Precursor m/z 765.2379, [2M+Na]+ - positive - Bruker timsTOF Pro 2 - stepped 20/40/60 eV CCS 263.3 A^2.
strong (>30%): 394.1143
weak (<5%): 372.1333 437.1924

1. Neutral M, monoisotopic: 371.1245
2. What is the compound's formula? C20H16F3N3O
3. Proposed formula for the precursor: C40H32F6N6NaO2+
